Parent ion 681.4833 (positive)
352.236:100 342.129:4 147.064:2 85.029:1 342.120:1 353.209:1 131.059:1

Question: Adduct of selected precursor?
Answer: [2M+Na]+
Question: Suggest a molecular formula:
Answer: C20H31N3O
Question: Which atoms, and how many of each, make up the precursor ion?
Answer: C40H62N6NaO2+
Question: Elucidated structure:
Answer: CC(C)(C(=O)NC1CCN(Cc2ccncc2)CC1)C1CCCC1
Question: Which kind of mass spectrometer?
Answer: Bruker timsTOF Pro 2
Question: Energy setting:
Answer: stepped 20/40/60 eV
Question: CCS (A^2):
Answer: 253.8
